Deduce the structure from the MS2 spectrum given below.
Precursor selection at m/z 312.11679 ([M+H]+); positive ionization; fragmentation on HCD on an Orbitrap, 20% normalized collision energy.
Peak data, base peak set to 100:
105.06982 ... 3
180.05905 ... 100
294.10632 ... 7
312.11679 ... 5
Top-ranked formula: C17H17N3OS
Identity: N-[2-METHYL-5-(1H-PYRAZOL-5-YL)THIOPHEN-3-YL]-3-PHENYLPROPANAMIDE
What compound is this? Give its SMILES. Cc1sc(-c2ccn[nH]2)cc1NC(=O)CCc1ccccc1
